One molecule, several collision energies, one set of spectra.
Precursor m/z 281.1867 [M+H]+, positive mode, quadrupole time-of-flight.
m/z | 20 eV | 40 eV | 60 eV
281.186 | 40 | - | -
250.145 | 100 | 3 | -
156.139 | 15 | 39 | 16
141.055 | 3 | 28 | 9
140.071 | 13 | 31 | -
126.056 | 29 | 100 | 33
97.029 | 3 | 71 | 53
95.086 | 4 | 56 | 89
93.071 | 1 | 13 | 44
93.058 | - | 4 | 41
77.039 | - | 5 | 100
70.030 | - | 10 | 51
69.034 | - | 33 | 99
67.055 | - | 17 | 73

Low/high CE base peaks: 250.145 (C14H20NO3+) / 77.039 (C6H5+).
Base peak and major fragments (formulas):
250.145 C14H20NO3+; 156.139 C9H18NO+; 140.071 C7H10NO2+; 126.056 C6H8NO2+; 97.029 C5H5O2+; 95.086 C7H11+; 93.071 C7H9+; 93.058 C6H7N+
Suggest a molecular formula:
C15H24N2O3
Assigned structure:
CNC(=O)C1(C(=O)N2CCOCC(C3CCC3)C2)CC1
Assigned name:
1-(6-cyclobutyl-1,4-oxazepane-4-carbonyl)-N-methylcyclopropane-1-carboxamide
